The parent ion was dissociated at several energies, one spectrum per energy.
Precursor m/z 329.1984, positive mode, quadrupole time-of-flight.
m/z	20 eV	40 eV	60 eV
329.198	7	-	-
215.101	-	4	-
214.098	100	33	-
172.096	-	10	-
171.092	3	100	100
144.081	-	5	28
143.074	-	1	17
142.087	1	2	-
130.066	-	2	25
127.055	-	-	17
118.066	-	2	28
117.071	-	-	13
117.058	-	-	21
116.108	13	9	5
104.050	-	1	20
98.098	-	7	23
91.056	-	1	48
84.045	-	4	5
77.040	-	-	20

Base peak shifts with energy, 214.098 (C12H12N3O+) first, then 171.092 (C11H11N2+) at the top of the ramp.
adduct: [M+H]+
fragments: 214.098 C12H12N3O+, 171.092 C11H11N2+, 116.108 C6H14NO+, 98.098 C6H12N+, 77.040 C6H5+
formula: C18H24N4O2
smiles: CC1CN(C(=O)NCCc2ccn(-c3ccccc3)n2)CC(C)O1
